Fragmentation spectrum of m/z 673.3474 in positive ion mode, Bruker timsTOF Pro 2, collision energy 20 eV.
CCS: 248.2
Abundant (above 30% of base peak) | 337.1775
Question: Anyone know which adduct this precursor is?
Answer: [2M+H]+
Question: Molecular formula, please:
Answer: C18H20N6O
Question: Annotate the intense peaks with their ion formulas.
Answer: 337.1775 C18H21N6O+
